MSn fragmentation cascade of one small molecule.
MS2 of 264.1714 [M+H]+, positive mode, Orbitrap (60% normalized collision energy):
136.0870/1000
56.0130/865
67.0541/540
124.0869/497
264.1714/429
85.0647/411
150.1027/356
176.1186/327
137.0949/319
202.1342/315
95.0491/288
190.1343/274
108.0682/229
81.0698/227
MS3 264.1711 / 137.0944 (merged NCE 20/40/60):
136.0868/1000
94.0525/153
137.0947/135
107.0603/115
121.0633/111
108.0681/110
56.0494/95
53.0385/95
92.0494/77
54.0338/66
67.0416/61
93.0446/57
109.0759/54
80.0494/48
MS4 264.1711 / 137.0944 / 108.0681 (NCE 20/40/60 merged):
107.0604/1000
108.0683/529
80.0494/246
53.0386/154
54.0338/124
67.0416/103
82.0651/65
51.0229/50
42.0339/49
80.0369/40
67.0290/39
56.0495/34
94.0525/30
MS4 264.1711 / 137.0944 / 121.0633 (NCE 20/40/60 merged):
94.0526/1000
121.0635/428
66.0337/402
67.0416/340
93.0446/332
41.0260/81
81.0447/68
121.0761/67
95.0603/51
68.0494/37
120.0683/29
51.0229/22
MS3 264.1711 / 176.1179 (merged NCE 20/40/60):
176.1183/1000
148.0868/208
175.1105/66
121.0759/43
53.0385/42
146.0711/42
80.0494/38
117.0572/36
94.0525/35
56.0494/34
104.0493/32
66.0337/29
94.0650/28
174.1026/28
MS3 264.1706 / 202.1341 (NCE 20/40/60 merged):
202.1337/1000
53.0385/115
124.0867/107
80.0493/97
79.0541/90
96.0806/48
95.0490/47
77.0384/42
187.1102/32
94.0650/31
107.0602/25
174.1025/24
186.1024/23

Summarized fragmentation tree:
C14H22N3O2+, minus C7H11O2 gives C7H11N3+, minus CH3N gives C6H8N2+
C14H22N3O2+, minus C7H11O2 gives C7H11N3+, minus CH4 gives C6H7N3+
C14H22N3O2+, minus C4H8O2 gives C10H14N3+
C14H22N3O2+, minus C2H6O2 gives C12H16N3+
formula	C14H21N3O2
smiles	n1cnc(N2CCCC(CCC(=O)O)C2)cc1CC
